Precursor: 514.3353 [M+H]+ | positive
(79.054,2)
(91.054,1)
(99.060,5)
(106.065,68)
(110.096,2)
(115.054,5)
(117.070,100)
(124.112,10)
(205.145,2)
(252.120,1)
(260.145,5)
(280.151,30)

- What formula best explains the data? C29H41F2N5O
- Which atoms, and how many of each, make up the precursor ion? C29H42F2N5O+
- Report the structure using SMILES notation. Cc1nnc(C(C)C)n1C1CC2CCC(C1)N2CCC(NC(=O)C1CCC(F)(F)CC1)c1ccccc1
- What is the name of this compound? Maraviroc
- Which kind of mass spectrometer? Orbitrap ID-X
- Which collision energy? NCE 60
